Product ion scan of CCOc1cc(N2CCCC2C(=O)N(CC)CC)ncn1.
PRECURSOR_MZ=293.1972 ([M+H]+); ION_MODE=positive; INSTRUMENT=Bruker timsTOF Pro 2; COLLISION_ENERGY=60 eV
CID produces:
s [>30%]	70.066 95.025 96.033 136.052 137.059 164.083
m [5-30%]	68.014 92.050 110.048 120.045 124.052
w [<5%]	68.050 94.029 109.040 119.061 123.056
Collision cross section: 171.1
